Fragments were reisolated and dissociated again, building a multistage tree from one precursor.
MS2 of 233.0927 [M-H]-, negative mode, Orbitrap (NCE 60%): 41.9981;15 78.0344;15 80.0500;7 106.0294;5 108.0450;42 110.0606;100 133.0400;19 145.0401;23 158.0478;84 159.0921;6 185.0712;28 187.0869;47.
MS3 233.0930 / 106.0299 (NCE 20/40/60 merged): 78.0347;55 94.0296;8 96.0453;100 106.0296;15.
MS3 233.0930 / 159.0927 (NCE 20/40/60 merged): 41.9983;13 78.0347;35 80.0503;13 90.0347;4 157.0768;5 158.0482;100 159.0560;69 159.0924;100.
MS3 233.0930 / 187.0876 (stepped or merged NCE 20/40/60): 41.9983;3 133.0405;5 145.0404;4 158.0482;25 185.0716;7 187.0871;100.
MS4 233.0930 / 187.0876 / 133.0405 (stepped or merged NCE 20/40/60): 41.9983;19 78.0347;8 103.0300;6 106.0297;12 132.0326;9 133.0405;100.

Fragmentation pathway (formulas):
C12H13N2O3-, minus C6H9NO2 gives C6H4NO-
C12H13N2O3-, minus C2H2O3 gives C10H11N2-
C12H13N2O3-, minus CH2O2 gives C11H11N2O-, minus C4H6 gives C7H5N2O-
Assigned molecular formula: C12H14N2O3. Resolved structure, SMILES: C(=O)(O)C1CCCCN1C(=O)c1cccnc1.
